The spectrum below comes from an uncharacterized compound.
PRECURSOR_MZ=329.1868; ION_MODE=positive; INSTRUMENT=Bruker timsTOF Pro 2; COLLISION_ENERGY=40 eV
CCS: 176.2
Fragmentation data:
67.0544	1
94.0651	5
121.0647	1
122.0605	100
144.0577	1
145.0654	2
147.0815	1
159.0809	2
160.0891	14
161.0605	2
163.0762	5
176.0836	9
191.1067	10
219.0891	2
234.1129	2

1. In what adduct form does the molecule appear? [M+H]+
2. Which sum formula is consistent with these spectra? C19H24N2O3
3. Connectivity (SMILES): Cn1c(C)ccc1C(=O)N1CCc2cc(OC)c(OC)cc2CC1
